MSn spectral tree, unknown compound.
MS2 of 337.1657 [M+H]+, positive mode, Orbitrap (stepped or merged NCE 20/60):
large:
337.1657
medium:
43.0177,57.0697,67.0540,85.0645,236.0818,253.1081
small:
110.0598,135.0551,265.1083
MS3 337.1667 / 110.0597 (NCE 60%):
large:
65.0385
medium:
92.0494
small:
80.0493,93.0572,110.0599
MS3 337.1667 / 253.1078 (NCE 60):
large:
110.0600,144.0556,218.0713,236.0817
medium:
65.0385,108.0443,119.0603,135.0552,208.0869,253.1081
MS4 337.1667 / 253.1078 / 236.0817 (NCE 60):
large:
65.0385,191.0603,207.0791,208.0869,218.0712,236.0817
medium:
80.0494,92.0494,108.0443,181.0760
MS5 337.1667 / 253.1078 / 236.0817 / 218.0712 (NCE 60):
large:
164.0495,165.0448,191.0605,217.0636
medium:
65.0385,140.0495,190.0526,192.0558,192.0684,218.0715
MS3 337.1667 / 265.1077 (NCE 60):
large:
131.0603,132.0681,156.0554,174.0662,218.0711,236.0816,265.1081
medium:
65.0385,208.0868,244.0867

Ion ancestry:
C19H21N4O2+, minus C13H13N3O gives C6H8NO+
C19H21N4O2+, minus C5H8O gives C14H13N4O+, minus H3N gives C14H10N3O+, minus H2O gives C14H8N3+
C19H21N4O2+, minus C4H8O gives C15H13N4O+
{"formula": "C19H20N4O2", "smiles": "Oc1cccc(Nc2nc(NCC3CCCO3)c3ccccc3n2)c1", "name": "GNF-Pf-2034"}
